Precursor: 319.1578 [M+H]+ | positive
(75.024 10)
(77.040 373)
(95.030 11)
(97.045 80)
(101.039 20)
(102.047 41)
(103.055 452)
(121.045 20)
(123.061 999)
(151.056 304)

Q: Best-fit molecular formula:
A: C16H19FN4O2
Q: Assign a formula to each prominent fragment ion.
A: 151.056 C9H8FO+, 123.061 C8H8F+
Q: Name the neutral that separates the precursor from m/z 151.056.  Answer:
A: C7H12N4O
Q: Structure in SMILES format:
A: Cc1cc(C(=O)N2CCCC(c3nnc(N)o3)C2)cc(C)c1F
Q: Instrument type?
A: Bruker timsTOF Pro 2
Q: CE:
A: 60 eV
